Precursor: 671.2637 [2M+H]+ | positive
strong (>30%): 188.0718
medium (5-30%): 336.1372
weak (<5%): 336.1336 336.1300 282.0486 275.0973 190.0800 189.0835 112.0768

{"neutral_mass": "335.1270", "formula": "C19H17N3O3", "precursor_ion": "C38H35N6O6+", "fragments": "336.1336 C19H18N3O3+, 188.0718 C11H10NO2+", "smiles": "O=C1CN(C(=O)c2ccc(N3CCCC3=O)cc2)c2ccccc2N1", "instrument": "Bruker timsTOF Pro 2", "collision_energy": "60 eV", "ccs": "242.3"}
